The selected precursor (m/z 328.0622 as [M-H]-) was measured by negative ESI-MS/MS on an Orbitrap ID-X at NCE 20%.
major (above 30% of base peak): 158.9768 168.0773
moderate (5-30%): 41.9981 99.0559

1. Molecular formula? C14H17Cl2N3O2
2. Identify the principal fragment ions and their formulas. 168.0773 C7H10N3O2-, 158.9768 C7H5Cl2-, 99.0559 C4H7N2O-, 41.9981 CNO-
3. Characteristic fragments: 41.9981 = cyanate
4. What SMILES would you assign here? CC(Cc1ccc(Cl)cc1Cl)NC(=O)N1CCNC(=O)C1
5. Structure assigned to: N-[1-(2,4-dichlorophenyl)propan-2-yl]-3-oxopiperazine-1-carboxamide
